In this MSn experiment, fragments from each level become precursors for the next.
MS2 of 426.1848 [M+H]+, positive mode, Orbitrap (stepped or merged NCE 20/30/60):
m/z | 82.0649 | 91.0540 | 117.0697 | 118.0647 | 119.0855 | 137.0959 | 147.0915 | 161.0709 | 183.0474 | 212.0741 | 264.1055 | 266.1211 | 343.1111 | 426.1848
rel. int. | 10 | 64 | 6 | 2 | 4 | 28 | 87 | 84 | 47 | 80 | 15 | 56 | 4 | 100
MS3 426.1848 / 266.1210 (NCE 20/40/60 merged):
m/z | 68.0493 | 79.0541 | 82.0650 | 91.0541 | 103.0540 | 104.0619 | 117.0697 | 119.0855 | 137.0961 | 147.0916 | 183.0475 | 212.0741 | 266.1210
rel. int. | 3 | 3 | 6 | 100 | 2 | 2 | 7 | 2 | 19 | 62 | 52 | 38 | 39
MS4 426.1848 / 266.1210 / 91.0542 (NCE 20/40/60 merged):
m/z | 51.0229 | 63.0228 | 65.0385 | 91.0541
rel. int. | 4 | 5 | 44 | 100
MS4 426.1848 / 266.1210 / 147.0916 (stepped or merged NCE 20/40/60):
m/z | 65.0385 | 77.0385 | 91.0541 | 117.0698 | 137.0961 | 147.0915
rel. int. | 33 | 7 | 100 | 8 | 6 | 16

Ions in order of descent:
C23H28N3O3S+, minus C9H8N2O gives C14H20NO2S+, minus C7H13NO2S gives C7H7+
What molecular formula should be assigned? C23H27N3O3S. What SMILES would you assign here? CCCc1ccc(S(=O)(=O)N2CCC(n3cnc4c(C)cccc4c3=O)CC2)cc1. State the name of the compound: 8-METHYL-3-[1-(4-PROPYLBENZENESULFONYL)PIPERIDIN-4-YL]-3,4-DIHYDROQUINAZOLIN-4-ONE.
